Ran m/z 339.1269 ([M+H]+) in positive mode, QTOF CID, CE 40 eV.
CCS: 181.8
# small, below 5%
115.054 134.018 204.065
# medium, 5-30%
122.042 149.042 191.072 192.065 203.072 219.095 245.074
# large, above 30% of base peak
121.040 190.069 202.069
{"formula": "C18H18N4OS", "smiles": "Cc1sc(CCNC(=O)Nc2cccnc2)nc1-c1ccccc1", "name": "3-[2-(5-methyl-4-phenyl-1,3-thiazol-2-yl)ethyl]-1-(pyridin-3-yl)urea"}
